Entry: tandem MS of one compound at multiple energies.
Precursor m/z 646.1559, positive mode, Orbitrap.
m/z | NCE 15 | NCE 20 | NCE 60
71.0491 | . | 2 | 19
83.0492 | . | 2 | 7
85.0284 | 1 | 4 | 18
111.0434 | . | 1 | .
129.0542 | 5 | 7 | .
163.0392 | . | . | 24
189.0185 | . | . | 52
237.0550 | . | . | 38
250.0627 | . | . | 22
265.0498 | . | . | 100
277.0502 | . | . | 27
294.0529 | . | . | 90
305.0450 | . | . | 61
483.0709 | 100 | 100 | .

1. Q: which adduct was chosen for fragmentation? [M+NH4]+
2. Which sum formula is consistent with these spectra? C33H24O13
3. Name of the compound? Edgeworoside A
4. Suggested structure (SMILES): CC1OC(Oc2ccc3ccc(=O)oc3c2-c2c(O)ccc3cc(Oc4ccc5ccc(=O)oc5c4)c(=O)oc23)C(O)C(O)C1O
5. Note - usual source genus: Edgeworthia
